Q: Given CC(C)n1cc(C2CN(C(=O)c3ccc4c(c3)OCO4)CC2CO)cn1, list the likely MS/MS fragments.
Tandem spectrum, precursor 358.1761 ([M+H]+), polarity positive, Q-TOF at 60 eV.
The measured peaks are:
strong (>30%): 121.0286 [C7H5O2+] 149.0236 [C8H5O3+]
medium (5-30%): 65.0388 [C5H5+] 81.0449 [C4H5N2+]
weak (<5%): 80.0492 [C5H6N+] 106.0653 [C7H8N+] 107.0604 [C6H7N2+] 133.0762 [C8H9N2+]
Collision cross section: 191.7
